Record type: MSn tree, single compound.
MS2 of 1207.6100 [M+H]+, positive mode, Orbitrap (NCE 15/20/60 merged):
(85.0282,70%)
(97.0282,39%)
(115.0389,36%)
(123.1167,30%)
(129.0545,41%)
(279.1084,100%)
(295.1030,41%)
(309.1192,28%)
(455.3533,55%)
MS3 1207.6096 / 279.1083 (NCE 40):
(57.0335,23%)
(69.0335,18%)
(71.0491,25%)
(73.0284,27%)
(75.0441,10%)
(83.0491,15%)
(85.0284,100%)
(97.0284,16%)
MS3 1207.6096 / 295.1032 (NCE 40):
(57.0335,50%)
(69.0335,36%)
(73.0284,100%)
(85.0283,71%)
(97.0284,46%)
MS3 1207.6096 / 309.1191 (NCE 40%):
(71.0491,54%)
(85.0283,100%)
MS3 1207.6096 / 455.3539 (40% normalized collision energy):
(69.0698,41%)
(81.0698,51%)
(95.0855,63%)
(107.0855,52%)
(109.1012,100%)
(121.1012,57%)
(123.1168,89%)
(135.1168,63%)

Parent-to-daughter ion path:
C58H95O26+, minus C28H48O23 gives C30H47O3+
1. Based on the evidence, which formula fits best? C58H94O26
2. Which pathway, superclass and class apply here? Terpenoids; Triterpenoids; Oleanane triterpenoids
3. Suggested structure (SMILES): CC(C)=CC1CC(C)(O)C2C3CCC4C5(C)CCC(OC6OCC(O)C(OC7OC(COC8OC(CO)C(O)C(O)C8O)C(O)C(O)C7OC7OCC(O)C(O)C7O)C6OC6OC(C)C(O)C(O)C6O)C(C)(C)C5CCC4(C)C34COC2(C4)O1
4. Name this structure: Jujuboside A
